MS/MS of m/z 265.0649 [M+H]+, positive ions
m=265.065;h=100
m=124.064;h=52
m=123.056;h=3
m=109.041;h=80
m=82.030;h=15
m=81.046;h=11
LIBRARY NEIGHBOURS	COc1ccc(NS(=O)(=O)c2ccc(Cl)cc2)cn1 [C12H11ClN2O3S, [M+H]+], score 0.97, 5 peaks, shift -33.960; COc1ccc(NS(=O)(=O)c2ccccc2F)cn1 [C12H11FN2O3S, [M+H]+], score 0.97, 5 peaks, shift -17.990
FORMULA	C12H12N2O3S
FRAGMENTS	124.064 C6H8N2O+, 123.056 C6H7N2O+, 109.041 C5H5N2O+, 81.046 C4H5N2+
SMILES	COc1ccc(NS(=O)(=O)c2ccccc2)cn1
INSTRUMENT	Bruker timsTOF Pro 2
COLLISION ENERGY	20/40/60 eV combined
CCS	157.8
